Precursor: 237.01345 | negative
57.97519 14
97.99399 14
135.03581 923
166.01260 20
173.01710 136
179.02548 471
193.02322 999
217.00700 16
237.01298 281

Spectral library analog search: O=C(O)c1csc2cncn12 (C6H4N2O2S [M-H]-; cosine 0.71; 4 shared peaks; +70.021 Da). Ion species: [M-H]-. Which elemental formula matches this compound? C10H7FN2O2S. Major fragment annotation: 193.02322 C9H6FN2S-; 173.01710 C9H5N2S-. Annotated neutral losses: CO2 (carbon dioxide) to 193.02322. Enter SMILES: O=C(O)c1ccc(Nc2nccs2)cc1F. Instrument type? Orbitrap ID-X. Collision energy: NCE 30.
